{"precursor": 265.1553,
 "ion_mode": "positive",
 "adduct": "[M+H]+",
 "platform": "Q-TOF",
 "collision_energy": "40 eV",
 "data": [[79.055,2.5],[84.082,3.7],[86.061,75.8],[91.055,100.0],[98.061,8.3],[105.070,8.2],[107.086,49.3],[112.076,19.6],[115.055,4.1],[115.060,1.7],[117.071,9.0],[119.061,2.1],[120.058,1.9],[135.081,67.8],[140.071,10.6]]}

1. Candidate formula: C14H20N2O3
2. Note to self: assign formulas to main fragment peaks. 135.081 C9H11O+, 112.076 C6H10NO+, 107.086 C8H11+, 91.055 C7H7+, 86.061 C4H8NO+
3. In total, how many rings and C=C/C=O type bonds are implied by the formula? 6
4. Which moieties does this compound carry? amide, benzene ring
5. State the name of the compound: 4-[2-(4-methylphenoxy)propanamido]butanamide
6. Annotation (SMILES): Cc1ccc(OC(C)C(=O)NCCCC(N)=O)cc1
